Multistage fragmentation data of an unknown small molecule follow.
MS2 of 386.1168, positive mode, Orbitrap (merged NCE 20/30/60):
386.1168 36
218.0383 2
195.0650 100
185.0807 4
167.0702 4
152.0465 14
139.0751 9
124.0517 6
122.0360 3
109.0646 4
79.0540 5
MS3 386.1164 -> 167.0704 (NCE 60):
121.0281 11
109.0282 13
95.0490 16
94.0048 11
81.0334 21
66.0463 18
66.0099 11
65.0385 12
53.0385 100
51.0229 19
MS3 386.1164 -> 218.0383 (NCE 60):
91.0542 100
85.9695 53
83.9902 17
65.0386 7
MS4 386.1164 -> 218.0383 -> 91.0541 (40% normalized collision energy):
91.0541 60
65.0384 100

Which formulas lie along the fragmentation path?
C19H20N3O4S+ -(C10H9N3OS)-> C9H11O3+
C19H20N3O4S+ -(C9H12O3)-> C10H8N3OS+ -(C3HN3OS)-> C7H7+
Q: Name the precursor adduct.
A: [M+H]+
Q: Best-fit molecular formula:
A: C19H19N3O4S
Q: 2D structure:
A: COc1cc(C(=O)Nc2nnc(Cc3ccccc3)s2)cc(OC)c1OC
